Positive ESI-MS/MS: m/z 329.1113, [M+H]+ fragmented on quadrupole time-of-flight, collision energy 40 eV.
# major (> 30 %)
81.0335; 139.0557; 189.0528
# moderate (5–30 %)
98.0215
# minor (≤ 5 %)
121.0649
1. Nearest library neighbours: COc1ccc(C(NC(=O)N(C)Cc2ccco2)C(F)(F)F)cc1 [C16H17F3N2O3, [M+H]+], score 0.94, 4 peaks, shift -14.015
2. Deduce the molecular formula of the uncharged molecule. C15H15F3N2O3
3. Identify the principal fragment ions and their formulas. 189.0528 C9H8F3O+, 121.0649 C8H9O+, 98.0215 C2H3F3N+, 81.0335 C5H5O+
4. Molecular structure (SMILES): COc1ccc(C(NC(=O)NCc2ccco2)C(F)(F)F)cc1
